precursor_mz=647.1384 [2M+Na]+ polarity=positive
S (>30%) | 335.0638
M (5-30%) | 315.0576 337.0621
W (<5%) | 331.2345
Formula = C14H14F2N2O2S
Instrument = Bruker timsTOF Pro 2
Collision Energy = stepped 20/40/60 eV
Ccs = 248.1
